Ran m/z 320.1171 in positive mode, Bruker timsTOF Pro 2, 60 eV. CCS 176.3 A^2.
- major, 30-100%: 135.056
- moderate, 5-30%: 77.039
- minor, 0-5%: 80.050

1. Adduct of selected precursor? [M+H]+
2. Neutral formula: C16H18ClN3O2
3. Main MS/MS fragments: 135.056 C7H7N2O+, 77.039 C6H5+
4. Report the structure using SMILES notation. COC(CNC(=O)c1n[nH]c2c1CCC2)c1cccc(Cl)c1
5. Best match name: N-[2-(3-chlorophenyl)-2-methoxyethyl]-1H,4H,5H,6H-cyclopenta[c]pyrazole-3-carboxamide
